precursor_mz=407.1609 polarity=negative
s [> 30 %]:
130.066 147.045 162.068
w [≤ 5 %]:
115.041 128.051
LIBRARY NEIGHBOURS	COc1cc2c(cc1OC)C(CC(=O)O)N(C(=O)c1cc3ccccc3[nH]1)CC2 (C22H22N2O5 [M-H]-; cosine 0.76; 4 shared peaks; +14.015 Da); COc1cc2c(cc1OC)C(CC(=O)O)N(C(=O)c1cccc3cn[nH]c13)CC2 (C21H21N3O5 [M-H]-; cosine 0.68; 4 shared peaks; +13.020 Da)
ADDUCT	[M-H]-
NEUTRAL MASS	408.1685
FORMULA	C23H24N2O5
PRECURSOR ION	C23H23N2O5-
SMILES	COc1cc2c(cc1OC)C(CC(=O)O)N(C(=O)c1cc3ccccc3n1C)CC2
INSTRUMENT	Bruker timsTOF Pro 2
COLLISION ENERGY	40 eV
CCS	206.5
